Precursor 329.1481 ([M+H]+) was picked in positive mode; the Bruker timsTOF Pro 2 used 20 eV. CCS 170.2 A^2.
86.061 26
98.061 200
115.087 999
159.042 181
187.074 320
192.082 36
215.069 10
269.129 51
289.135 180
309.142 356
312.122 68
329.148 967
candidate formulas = C9H19F3N8S (+0.8 ppm), C16H19F3N2O2 (+2.9 ppm), C16H22F2N2OS (-3.9 ppm), C16H25O5P (-9.6 ppm); 50 CHNOPSFCl formulas within 10 ppm
formula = C16H19F3N2O2
groups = amide, benzene ring, pyrrolidine, trifluoromethyl
smiles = O=C(C(C)Cc1ccc(C(F)(F)F)cc1)N1CCC(C(N)=O)C1
name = 1-{2-methyl-3-[4-(trifluoromethyl)phenyl]propanoyl}pyrrolidine-3-carboxamide
